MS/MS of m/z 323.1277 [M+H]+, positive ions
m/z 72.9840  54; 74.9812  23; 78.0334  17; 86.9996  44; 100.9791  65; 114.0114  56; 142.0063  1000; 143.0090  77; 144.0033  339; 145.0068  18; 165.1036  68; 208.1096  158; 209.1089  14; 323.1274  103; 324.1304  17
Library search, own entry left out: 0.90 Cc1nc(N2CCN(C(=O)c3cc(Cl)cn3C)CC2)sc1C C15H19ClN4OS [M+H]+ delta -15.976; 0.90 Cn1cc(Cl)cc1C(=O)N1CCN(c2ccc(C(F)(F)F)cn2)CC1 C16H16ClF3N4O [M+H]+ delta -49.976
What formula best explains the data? C15H19ClN4O2
Which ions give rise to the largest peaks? 142.0063 C6H5ClNO+, 114.0114 C5H5ClN+
Structure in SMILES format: Cc1nnc(CC2CCC(NC(=O)c3cc(Cl)cn3C)C2)o1
Instrument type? Bruker timsTOF Pro 2
CE: stepped 20/40/60 eV
Collision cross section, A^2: 169.9
